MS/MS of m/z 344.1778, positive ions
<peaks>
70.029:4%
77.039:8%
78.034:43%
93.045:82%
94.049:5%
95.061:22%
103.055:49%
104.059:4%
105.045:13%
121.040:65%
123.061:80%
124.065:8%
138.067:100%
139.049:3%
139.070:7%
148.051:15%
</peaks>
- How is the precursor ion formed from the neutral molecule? [M+H]+
- Molecular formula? C19H22FN3O2
- Give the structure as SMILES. CC(NC(=O)c1ccc(NC(=O)C(C)(C)C)nc1)c1ccc(F)cc1
- Instrument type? Bruker timsTOF Pro 2
- Which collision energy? 60 eV
- CCS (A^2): 196.4
